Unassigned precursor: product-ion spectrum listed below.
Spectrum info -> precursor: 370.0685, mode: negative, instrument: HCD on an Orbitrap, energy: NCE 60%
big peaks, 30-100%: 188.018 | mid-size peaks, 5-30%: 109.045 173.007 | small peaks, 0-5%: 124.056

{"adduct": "[M+Cl]-", "neutral_mass": "335.0991", "precursor_ion": "C17H18ClFNO3S-", "fragments": "188.018 C10H6NOS-, 109.045 C7H6F-", "formula": "C17H18FNO3S", "rdbe": "9", "groups": "alcohol; sulfonamide; benzene ring; aryl fluoride", "smiles": "Cc1cc(F)ccc1S(=O)(=O)NCC1(O)Cc2ccccc2C1"}
